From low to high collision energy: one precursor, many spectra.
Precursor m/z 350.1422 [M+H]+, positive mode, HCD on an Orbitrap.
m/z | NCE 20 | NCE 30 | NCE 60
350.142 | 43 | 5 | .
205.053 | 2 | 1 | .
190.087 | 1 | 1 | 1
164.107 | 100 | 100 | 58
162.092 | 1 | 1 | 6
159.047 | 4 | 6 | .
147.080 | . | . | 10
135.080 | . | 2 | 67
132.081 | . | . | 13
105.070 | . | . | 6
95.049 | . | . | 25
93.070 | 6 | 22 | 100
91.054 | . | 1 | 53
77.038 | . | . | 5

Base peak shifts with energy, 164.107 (C10H14NO+) first, then 93.070 (C7H9+) at the top of the ramp.
1. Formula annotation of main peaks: 164.107 C10H14NO+, 147.080 C10H11O+, 135.080 C9H11O+, 132.081 C9H10N+, 95.049 C6H7O+, 93.070 C7H9+, 91.054 C7H7+
2. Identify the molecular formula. C18H23NO4S
3. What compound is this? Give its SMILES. COc1cccc2c1CCN(C(=O)C1CC13CCS(=O)(=O)CC3)C2
